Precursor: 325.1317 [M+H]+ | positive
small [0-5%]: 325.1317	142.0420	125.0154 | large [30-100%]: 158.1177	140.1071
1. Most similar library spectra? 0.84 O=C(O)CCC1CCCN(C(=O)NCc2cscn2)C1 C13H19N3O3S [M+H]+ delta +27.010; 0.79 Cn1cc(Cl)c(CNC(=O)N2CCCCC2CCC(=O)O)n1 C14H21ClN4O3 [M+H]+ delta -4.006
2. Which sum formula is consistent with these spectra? C16H21ClN2O3
3. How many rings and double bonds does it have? 7
4. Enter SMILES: O=C(O)CCC1CCCCN1C(=O)NCc1cccc(Cl)c1
5. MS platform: Orbitrap ID-X
6. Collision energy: 20% (normalized)
